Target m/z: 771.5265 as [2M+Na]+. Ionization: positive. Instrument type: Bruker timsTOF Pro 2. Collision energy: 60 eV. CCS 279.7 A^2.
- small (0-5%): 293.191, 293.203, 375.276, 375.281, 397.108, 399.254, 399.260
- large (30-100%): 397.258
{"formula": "C21H34N4O2", "fragments": "397.258 C21H34N4NaO2+", "smiles": "CC(C)C(C)NC(=O)C1CCN(c2cncc(OCC3CCCC3)n2)CC1"}
